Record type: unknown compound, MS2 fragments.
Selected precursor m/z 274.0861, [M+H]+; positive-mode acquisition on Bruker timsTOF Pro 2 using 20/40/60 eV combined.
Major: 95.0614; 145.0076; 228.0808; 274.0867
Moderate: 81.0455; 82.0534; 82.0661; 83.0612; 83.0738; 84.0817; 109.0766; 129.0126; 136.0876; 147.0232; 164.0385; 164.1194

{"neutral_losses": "CH2O2 (formic acid (or H2O + CO)) to 228.0808", "formula": "C10H15N3O4S", "smiles": "CCN(C1(C(=O)O)CC1)S(=O)(=O)c1cnn(C)c1"}
